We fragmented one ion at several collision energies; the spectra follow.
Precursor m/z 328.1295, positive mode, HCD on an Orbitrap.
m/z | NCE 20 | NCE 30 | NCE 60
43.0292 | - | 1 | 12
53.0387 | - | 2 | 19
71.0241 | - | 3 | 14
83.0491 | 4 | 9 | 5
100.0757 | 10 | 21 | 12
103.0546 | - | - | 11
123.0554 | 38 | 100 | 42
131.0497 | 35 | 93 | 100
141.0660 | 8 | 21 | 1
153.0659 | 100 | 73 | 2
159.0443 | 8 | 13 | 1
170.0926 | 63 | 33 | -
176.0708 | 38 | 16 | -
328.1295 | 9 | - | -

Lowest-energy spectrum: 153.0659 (C7H9N2O2+) on top. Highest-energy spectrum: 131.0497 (C9H7O+) on top.
Adduct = [M+H]+
Fragments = 176.0708 C10H10NO2+, 170.0926 C7H12N3O2+, 159.0443 C10H7O2+, 153.0659 C7H9N2O2+, 141.0660 C6H9N2O2+, 131.0497 C9H7O+, 123.0554 C6H7N2O+, 103.0546 C8H7+
Formula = C17H17N3O4
Smiles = c1cccc2occ(CC(=O)NC3(c4ncon4)CCOCC3)c12
